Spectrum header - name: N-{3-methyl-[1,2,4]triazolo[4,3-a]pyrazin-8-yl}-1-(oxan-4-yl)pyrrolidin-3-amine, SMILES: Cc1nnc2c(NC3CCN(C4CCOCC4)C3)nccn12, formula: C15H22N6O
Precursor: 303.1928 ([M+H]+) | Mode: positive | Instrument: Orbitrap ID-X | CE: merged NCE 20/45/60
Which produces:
strong (over 30%)	303.193
medium (5 to 30%)	82.065 70.065 219.136 150.077 202.109 190.109 110.096
